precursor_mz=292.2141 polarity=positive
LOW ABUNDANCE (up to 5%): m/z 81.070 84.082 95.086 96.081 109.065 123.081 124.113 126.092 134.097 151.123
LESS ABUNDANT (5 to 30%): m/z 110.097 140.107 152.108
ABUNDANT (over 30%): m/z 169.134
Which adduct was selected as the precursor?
[M+H]+
What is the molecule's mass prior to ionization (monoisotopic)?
291.2059
Provide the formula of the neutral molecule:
C15H25N5O
2D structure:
NC(=O)CCC1CCCN(Cc2nnc3n2CCCC3)C1
Which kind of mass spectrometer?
Bruker timsTOF Pro 2
Collision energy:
40 eV
CCS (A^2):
167.6
